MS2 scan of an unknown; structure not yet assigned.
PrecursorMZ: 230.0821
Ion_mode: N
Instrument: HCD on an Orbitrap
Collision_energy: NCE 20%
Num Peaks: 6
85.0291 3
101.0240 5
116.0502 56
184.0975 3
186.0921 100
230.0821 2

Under [M-H]-, neutral M equals 230.0821 + 1.0073 = 231.0894 Da.
Candidates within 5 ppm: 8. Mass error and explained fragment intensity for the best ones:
C11H15F2NS +0.2 ppm, 37%
C13H13NO3 -0.7 ppm, 98%
C5H15ClFN5O2 -2.0 ppm, 60%
m/z 101.0240: C4H5O3- (C13H13NO3); unassigned (C5H15ClFN5O2).
Best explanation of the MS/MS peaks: C13H13NO3 (-0.7 ppm, RDBE 8).
Identify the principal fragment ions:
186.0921 C12H12NO-, loss of carbon dioxide (CO2)
116.0502 C8H6N-, loss of C5H6O3
101.0240 C4H5O3-, loss of C9H7N
Fragment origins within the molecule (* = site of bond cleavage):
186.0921 *C1(C(=O)N2Cc3ccccc3C2)CC1
116.0502 *N1Cc2ccccc2C1
Everything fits O=C(O)C1(C(=O)N2Cc3ccccc3C2)CC1, a C13H13NO3 molecule.
